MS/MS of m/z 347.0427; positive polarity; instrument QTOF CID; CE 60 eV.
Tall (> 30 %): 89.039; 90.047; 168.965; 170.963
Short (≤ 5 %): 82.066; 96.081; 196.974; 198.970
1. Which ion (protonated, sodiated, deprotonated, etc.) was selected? [M+H]+
2. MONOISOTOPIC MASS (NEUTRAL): 346.0351
3. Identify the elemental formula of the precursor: C13H20BrN2O2S+
4. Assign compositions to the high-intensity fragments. 168.965 C7H6Br+; 90.047 C7H6+; 89.039 C7H5+; 82.066 C5H8N+
5. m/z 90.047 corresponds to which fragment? C7H6+
6. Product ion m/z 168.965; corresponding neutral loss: C6H14N2O2S
7. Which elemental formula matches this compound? C13H19BrN2O2S
8. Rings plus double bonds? 5
9. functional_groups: primary amine; sulfonamide; benzene ring; piperidine; aryl bromide
10. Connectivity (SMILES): Cc1cc(S(=O)(=O)N2CCC(N)CC2C)ccc1Br
